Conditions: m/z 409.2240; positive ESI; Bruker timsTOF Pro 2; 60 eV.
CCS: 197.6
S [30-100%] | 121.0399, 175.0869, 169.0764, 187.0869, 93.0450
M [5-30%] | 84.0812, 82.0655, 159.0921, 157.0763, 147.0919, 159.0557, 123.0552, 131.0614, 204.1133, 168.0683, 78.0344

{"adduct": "[M+H]+", "formula": "C23H28N4O3", "groups": "amide; methoxy; benzene ring; pyridine; piperidine", "smiles": "O=C(CCOC)N1CCC(Nc2ncccc2C(=O)N2CCc3ccccc32)CC1"}
